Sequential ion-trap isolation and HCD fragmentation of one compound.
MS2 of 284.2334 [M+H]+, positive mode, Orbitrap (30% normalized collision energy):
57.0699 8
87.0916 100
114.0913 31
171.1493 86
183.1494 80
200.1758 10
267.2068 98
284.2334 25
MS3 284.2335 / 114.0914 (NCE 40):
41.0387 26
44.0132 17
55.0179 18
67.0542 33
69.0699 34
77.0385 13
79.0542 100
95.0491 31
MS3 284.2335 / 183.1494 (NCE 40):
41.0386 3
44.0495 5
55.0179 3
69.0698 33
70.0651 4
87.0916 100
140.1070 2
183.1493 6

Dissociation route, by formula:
C15H30N3O2+, minus C9H18N2O gives C6H12NO+
C15H30N3O2+, minus C5H11NO gives C10H19N2O+
Q: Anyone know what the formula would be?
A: C15H29N3O2
Q: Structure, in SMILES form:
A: CC(C)CC(=O)N1CCN(C(=O)CCCCCN)CC1
